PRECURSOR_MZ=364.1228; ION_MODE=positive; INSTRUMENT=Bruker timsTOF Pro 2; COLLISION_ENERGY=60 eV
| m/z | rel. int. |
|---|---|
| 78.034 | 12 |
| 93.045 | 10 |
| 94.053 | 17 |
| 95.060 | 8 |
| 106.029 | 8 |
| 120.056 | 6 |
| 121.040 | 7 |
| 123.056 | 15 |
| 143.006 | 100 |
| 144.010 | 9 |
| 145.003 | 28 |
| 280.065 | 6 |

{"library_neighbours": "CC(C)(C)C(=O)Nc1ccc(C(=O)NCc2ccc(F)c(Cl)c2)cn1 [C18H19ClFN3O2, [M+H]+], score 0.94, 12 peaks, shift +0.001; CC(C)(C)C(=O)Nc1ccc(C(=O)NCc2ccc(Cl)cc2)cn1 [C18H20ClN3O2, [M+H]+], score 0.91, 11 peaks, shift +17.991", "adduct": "[M+H]+", "candidate_formulas": "C18H19ClFN3O2 (+1.5 ppm), C10H26ClN5O3S2 (-2.9 ppm), C19H14FN5O2 (+6.5 ppm), C12H24Cl2FN3O4 (+7.5 ppm); 95 CHNOPSFCl formulas within 10 ppm", "formula": "C18H19ClFN3O2", "fragments": "143.006 C7H5ClF+; 94.053 C5H6N2+; 78.034 C5H4N+", "groups": "amide; benzene ring; pyridine; aryl fluoride; aryl chloride", "smiles": "CC(C)(C)C(=O)Nc1ccc(C(=O)NCc2ccc(Cl)cc2F)cn1", "name": "N-[(4-chloro-2-fluorophenyl)methyl]-6-(2,2-dimethylpropanamido)pyridine-3-carboxamide"}
